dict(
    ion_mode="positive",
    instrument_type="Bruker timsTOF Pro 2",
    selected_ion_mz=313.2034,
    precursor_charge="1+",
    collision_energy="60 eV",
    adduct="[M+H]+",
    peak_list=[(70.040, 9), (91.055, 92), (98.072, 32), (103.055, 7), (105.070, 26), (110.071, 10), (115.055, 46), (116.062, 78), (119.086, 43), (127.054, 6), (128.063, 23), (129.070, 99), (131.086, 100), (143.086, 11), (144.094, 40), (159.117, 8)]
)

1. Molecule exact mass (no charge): 312.1950
2. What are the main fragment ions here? 131.086 C10H11+; 129.070 C10H9+; 91.055 C7H7+
3. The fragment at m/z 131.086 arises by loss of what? C8H14N4O
4. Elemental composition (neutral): C18H24N4O
5. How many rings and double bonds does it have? 9
6. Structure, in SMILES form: CCn1cnnc1CNC(=O)C1(c2cc(C)cc(C)c2)CCC1
